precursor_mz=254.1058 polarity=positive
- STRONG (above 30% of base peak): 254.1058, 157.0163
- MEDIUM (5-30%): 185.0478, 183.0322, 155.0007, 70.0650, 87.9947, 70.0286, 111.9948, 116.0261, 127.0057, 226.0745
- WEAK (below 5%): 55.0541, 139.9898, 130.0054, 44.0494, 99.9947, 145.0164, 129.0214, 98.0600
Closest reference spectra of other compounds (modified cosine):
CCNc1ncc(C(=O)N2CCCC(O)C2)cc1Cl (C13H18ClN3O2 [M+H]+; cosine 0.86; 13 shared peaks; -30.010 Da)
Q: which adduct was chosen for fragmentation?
[M+H]+
Formulas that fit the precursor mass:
C9H19NO5S (+0.5 ppm), C12H16ClN3O (+1.3 ppm), C8H17FN3O3P (-2.5 ppm); 8 CHNOPSFCl formulas within 5 ppm
Chemical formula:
C12H16ClN3O
Which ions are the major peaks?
185.0478 C8H10ClN2O+; 183.0322 C8H8ClN2O+; 157.0163 C6H6ClN2O+
Elucidated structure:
CCNc1ncc(C(=O)N2CCCC2)cc1Cl
Instrument:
Orbitrap ID-X
Collision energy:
merged NCE 20/45/60
